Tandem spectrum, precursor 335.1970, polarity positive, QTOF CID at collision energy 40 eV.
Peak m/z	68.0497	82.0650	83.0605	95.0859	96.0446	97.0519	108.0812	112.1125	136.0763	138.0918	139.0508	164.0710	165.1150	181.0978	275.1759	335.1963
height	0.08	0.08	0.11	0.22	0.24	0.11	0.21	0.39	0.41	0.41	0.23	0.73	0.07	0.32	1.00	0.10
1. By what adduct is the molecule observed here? [M+H]+
2. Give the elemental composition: C18H26N2O4
3. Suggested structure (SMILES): COC(=O)C1(NC(=O)c2oc(CC3CC3)nc2C)CCCCCC1
